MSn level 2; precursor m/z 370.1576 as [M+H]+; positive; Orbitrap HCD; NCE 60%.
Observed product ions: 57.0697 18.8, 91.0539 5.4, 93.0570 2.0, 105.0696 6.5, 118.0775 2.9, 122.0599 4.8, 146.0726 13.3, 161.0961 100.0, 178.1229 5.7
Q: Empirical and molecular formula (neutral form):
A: C20H23N3O2S
Q: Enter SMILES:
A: CC(=O)Nc1ccc(NC(=S)NC(=O)c2ccc(C(C)(C)C)cc2)cc1
Q: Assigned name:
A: Tenovin-1
